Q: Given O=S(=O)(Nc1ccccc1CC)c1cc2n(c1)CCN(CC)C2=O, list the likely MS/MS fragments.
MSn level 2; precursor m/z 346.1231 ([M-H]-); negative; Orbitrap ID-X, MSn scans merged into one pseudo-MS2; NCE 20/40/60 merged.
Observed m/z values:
- INTENSE, 30-100%: 66.035 [C4H4N-] 163.087 [C9H11N2O-] 346.123 [C17H20N3O3S-]
- MODERATE, 5-30%: 64.019 [C4H2N-] 92.051 [C6H6N-] 132.033 [C7H4N2O-] 135.056 [C7H7N2O-] 161.072 [C9H9N2O-] 227.049 [C9H11N2O3S-]
- FAINT, 0-5%: 70.066 [C4H8N-] 104.038 [C6H4N2-] 137.072 [C7H9N2O-]
